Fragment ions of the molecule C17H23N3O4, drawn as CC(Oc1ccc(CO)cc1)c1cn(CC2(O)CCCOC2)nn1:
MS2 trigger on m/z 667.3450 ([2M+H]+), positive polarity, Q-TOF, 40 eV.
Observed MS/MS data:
big peaks at m/z 82.065	334.178 [C17H24N3O4+].
mid-size peaks at m/z 97.067 [C6H9O+]	115.078	131.074	142.087	182.116.
